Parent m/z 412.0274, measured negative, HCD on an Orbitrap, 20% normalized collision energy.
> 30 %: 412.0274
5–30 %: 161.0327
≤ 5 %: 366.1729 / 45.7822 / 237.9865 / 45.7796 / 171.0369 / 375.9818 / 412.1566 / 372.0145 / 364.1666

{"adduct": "[M-H]-", "neutral_mass": "413.0351", "formula": "C17H15BrF3N3O", "precursor_ion": "C17H14BrF3N3O-", "smiles": "c12[nH]nc(C(F)(F)F)c1CN(C(=O)C1(c3ccc(Br)cc3)CC1)CC2", "name": "5-[1-(4-bromophenyl)cyclopropanecarbonyl]-3-(trifluoromethyl)-1H,4H,5H,6H,7H-pyrazolo[4,3-c]pyridine"}
